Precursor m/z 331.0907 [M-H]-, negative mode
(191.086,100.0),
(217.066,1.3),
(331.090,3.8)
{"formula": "C12H20N4O3S2", "precursor_ion": "C12H19N4O3S2-", "smiles": "CS(=O)(=O)NC1CCCCC1NC(=O)NCc1nccs1", "name": "1-(2-methanesulfonamidocyclohexyl)-3-[(1,3-thiazol-2-yl)methyl]urea", "instrument": "Bruker timsTOF Pro 2", "collision_energy": "20 eV", "ccs": "184.3"}
